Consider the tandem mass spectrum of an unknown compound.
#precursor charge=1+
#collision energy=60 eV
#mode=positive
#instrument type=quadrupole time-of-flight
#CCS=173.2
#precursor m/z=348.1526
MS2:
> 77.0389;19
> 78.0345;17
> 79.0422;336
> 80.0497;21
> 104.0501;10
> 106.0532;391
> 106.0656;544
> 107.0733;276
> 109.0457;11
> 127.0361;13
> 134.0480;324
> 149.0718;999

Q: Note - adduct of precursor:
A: [M+H]+
Q: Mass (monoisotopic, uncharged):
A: 347.1445
Q: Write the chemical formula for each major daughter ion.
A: 134.0480 C7H6N2O+, 107.0733 C7H9N+, 106.0656 C7H8N+
Q: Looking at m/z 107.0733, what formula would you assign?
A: C7H9N+
Q: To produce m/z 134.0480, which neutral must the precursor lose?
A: C11H14F2NO
Q: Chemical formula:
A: C18H19F2N3O2
Q: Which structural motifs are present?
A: urea, benzene ring, pyridine, morpholine, aryl fluoride
Q: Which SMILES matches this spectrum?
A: CC(NC(=O)N1CCOC(c2ccc(F)c(F)c2)C1)c1cccnc1
